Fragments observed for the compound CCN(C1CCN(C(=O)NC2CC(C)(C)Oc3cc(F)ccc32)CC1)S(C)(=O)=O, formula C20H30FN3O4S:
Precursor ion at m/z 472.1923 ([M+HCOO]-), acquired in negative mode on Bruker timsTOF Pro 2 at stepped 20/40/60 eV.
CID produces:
# mass, I, Ion
426.1862, 1000, C20H29FN3O4S-
370.1230, 252, 
136.0204, 34, C7H3FNO-
122.0282, 23, C3H8NO2S-
111.0253, 43, C6H4FO-
